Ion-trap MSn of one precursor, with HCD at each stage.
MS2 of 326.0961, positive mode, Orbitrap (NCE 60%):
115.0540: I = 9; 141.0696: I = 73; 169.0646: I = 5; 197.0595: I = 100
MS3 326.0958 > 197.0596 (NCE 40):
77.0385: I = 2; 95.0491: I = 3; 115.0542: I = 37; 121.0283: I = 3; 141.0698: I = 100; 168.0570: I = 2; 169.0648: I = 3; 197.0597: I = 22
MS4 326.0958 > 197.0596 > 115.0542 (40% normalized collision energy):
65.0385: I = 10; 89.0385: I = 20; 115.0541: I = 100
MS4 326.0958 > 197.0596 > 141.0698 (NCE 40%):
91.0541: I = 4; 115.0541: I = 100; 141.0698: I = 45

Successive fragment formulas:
C17H16N3O2S+ -(C4H7N3S)-> C13H9O2+ -(C2O2)-> C11H9+
ADDUCT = [M+H]+
FORMULA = C17H15N3O2S
SMILES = CCc1nnc(NC(=O)c2ccc(Oc3ccccc3)cc2)s1
NAME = N-(5-ethyl-1,3,4-thiadiazol-2-yl)-4-phenoxybenzamide
